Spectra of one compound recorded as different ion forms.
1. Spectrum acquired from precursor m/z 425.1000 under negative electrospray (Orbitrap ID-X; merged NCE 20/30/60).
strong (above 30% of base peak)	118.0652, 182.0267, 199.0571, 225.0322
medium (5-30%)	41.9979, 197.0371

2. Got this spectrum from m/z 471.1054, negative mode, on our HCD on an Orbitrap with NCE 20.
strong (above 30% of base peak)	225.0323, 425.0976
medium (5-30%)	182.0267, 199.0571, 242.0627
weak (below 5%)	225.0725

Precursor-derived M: 426.1073 from 425.1000 as [M-H]-, 426.1072 from 471.1054 as [M+HCOO]-.
Proposed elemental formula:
C22H22N2O3S2
Class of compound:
Benzenesulfonamides
Proposed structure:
NS(=O)(=O)c1ccc(CCNC(=O)C(Sc2ccccc2)c2ccccc2)cc1
